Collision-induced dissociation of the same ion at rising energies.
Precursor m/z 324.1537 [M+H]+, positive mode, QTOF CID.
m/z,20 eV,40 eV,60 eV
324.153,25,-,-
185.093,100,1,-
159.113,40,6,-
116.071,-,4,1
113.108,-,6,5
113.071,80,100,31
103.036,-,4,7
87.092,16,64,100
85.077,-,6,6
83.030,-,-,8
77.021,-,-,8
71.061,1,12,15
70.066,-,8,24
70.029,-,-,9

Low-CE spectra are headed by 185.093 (C8H13N2O3+); high-CE spectra are headed by 87.092 (C4H11N2+).
{"fragments": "185.093 C8H13N2O3+; 159.113 C7H15N2O2+; 113.071 C5H9N2O+; 87.092 C4H11N2+; 71.061 C3H7N2+; 70.066 C4H8N+", "formula": "C13H20F3N3O3", "smiles": "CC(O)C(=O)N1CCN(C(=O)NC(C2CC2)C(F)(F)F)CC1"}
